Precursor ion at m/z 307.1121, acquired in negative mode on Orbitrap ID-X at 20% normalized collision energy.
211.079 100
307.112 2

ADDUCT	[M-H]-
NEUTRAL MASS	308.1195
CANDIDATE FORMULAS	C15H20N2O3S (-0.3 ppm), C23H16O (-2.4 ppm), C9H21N6O2PS (+3.1 ppm), C12H21FN2O4S (-4.0 ppm); 20 CHNOPSFCl formulas within 5 ppm
FORMULA	C15H20N2O3S
FRAGMENTS	211.079 C11H15O2S-
SMILES	Cc1ccc(C(C)(C)C)cc1S(=O)(=O)Nc1cnoc1C
